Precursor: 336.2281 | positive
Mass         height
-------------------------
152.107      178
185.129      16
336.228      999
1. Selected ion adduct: [M+H]+
2. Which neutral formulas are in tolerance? C18H29N3O3 (-0.2 ppm), C16H31F2N3S (+0.4 ppm), C11H29N9OS (-2.2 ppm), C13H30ClN7O (+2.3 ppm), C15H30FN3O4 (-3.6 ppm); 7 CHNOPSFCl formulas within 5 ppm
3. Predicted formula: C18H29N3O3
4. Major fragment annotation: 152.107 C9H14NO+
5. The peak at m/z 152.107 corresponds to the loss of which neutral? C9H16N2O2
6. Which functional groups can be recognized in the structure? amide; secondary amine; piperidine; piperazine; pyrrolidine
7. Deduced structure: O=C(CC1CC2CCC(C1)N2)N1CCN(C(=O)C2CCCO2)CC1
8. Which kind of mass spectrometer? Orbitrap ID-X
9. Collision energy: NCE 15
